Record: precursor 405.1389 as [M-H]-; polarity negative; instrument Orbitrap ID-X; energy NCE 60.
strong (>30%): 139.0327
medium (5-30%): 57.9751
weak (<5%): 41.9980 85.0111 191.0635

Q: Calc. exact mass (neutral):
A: 406.1463
Q: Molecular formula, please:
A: C22H22N4O2S
Q: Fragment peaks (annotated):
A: 41.9980 CNO-
Q: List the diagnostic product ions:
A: 41.9980 = cyanate
Q: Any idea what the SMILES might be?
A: Cc1cc(C)nc(SCc2ccc(C(=O)NCCc3c[nH]c4ccccc34)o2)n1
